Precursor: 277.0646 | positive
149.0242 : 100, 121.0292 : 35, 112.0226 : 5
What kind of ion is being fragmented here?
[M+H]+
Which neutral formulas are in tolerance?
C13H12N2O3S (+1.7 ppm), C13H10ClFN4 (-1.7 ppm), C16H8F4 (+4.0 ppm), C8H13ClN6OS (+4.8 ppm); 48 CHNOPSFCl formulas within 10 ppm
Molecular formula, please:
C13H12N2O3S
Functional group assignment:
amide; benzene ring; thiazole
Inferred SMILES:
CC(NC(=O)c1ccc2c(c1)OCO2)c1nccs1
Instrument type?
Bruker timsTOF Pro 2
Which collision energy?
40 eV
CCS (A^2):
160.5
